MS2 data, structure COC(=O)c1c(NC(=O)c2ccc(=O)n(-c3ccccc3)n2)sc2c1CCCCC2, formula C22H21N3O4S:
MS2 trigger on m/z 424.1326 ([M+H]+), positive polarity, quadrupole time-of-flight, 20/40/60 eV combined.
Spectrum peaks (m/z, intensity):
(77.0399 22)[C6H5+] (115.0550 9) (199.0512 8)[C11H7N2O2+] (220.0435 8)[C11H10NO2S+] (392.1071 100)[C21H18N3O3S+] (424.1333 24)[C22H22N3O4S+]
CCS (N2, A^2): 206.0
